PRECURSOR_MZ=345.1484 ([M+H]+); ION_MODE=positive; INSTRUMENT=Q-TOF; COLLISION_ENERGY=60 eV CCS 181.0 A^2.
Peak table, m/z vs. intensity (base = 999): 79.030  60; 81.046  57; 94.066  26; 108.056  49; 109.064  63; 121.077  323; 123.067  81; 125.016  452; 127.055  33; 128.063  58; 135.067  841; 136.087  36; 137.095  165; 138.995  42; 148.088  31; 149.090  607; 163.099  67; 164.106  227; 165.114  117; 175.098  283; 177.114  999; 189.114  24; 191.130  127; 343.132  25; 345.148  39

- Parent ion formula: C18H22ClN4O+
- Major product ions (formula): 177.114 C9H13N4+, 175.098 C9H11N4+, 164.106 C10H14NO+, 135.067 C6H7N4+, 125.016 C7H6Cl+
- List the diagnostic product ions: 125.016 = chlorobenzyl
- Molecular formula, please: C18H21ClN4O
- What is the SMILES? OC1CCN(c2cc(N3CCCC3)ncn2)C1c1ccc(Cl)cc1
